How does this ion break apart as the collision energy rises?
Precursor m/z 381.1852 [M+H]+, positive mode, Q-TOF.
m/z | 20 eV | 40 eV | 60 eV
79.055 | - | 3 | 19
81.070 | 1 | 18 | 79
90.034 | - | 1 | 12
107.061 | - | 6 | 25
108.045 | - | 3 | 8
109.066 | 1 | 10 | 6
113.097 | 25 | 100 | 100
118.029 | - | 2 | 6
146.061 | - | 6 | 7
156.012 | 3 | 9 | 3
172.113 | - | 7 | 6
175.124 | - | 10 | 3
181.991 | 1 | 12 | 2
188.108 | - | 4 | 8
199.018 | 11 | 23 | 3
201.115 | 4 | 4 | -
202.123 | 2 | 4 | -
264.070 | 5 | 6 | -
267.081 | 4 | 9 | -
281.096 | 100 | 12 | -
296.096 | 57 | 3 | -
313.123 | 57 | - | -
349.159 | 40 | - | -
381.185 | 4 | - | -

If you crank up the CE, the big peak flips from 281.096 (C13H17N2O3S+) to 113.097 (C7H13O+).
{"formula": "C19H28N2O4S", "smiles": "COC1(C(=O)Nc2ccc(S(=O)(=O)NC3CCCC3)cc2)CCCCC1"}
